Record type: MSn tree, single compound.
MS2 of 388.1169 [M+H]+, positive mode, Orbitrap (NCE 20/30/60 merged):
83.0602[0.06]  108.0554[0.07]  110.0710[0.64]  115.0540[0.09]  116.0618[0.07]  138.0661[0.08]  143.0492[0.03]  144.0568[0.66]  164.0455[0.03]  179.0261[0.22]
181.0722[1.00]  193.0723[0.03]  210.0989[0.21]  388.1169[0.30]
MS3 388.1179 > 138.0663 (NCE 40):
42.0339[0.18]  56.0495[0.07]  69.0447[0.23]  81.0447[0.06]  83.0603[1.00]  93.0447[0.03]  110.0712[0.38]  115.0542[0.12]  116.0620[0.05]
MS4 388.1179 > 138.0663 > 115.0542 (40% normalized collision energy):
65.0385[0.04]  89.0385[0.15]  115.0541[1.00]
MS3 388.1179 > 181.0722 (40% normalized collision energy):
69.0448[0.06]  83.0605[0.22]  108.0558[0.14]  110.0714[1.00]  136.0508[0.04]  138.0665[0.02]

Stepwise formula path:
C18H19ClN5O3+ -(C12H11ClN2O2)-> C6H8N3O+
C18H19ClN5O3+ -(C11H10ClNO)-> C7H9N4O2+
{"formula": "C18H18ClN5O3", "smiles": "Cn1ccnc1C1(CNC(=O)C2CC2c2ccc(Cl)cc2)NC(=O)NC1=O"}
